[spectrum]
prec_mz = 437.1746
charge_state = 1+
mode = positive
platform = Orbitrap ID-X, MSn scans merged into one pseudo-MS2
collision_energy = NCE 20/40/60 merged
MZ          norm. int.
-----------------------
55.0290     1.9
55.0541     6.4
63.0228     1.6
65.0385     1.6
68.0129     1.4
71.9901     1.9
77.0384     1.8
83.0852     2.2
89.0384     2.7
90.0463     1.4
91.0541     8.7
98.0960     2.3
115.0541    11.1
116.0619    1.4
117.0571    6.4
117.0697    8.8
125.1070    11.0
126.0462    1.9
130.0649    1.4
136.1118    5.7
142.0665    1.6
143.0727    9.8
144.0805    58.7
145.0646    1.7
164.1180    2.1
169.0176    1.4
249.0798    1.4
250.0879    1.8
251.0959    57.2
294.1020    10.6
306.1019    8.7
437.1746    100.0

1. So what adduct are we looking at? [M+H]+
2. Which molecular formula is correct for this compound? C22H24N6O2S
3. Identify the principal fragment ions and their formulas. 294.1020 C12H16N5O2S+, 251.0959 C11H15N4OS+, 144.0805 C10H10N+, 143.0727 C10H9N+, 115.0541 C9H7+
4. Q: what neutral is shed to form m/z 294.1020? C10H9N
5. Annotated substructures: amide; benzene ring; indole; piperidine; pyrimidine
6. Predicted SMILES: CC1CCCN(c2nn3c(C(=O)NCCc4c[nH]c5ccccc45)cc(=O)nc3s2)C1
